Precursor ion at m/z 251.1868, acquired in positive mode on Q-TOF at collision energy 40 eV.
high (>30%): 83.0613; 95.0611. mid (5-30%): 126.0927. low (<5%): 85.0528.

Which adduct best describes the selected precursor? [M+H]+. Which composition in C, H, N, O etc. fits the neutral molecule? C13H22N4O. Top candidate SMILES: c1ncn(C)c1CNCC1CN(C2CC2)CCO1.
